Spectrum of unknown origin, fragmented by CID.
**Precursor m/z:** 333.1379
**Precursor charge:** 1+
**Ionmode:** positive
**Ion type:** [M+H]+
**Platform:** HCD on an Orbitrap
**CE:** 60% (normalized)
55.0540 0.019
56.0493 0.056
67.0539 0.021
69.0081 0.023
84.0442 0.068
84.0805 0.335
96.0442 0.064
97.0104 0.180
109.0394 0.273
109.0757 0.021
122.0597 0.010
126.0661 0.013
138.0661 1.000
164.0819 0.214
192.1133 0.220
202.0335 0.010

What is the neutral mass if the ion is [M+H]+? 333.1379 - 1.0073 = 332.1306 Da.
32 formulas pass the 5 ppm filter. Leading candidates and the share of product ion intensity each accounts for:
C16H20N4O2S -0.2 ppm, 100%
C13H21FN4O3S -3.7 ppm, 100%
C11H15F3N8O -4.4 ppm, 93%
C9H17FN10OS +4.4 ppm, 100%
Equal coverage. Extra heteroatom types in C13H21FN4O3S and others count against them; C16H20N4O2S stands (-0.2 ppm, RDBE 9).
Consistent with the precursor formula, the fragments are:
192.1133 C10H14N3O+, loss of C6H7NOS
164.0819 C8H10N3O+, loss of C8H11NOS
138.0661 C6H8N3O+, loss of C10H13NOS
109.0394 C5H5N2O+, loss of C11H16N2OS
84.0805 C5H10N+, loss of C11H11N3O2S; tetrahydropyridinium (piperidine type)
Give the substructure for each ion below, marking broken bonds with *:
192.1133 *C1CCN(c2nc(=O)cc(C)[nH]2)CC1
109.0394 *c1nc(=O)cc(C)[nH]1
84.0805 *C1CCN(*)CC1
With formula C16H20N4O2S, the structure that explains the spectrum is Cc1cc(=O)nc(N2CCC(NC(=O)Cc3cccs3)CC2)[nH]1.
